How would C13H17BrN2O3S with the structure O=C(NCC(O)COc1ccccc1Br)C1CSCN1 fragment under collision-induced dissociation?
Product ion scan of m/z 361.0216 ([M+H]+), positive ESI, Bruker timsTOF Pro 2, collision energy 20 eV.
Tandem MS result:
strong (>30%): 246.013 [C9H13BrNO2+] 361.022 [C13H18BrN2O3S+] 189.071 [C7H13N2O2S+] 88.022 [C3H6NS+] 343.014 [C13H16BrN2O2S+]
medium (5-30%): 343.997 [C13H15BrNO3S+]
Ion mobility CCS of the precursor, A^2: 171.5
